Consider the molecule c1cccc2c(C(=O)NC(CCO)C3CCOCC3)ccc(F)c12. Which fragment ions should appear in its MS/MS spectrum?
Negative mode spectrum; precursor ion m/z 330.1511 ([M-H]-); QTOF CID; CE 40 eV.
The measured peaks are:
110.061 14 C6H8NO-
139.075 2 C8H11O2-
140.072 17 C7H10NO2-
145.046 100 C10H6F-
188.052 11 C11H7FNO-
214.067 3 C13H9FNO-
330.151 8 C19H21FNO3-
CCS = 181.0
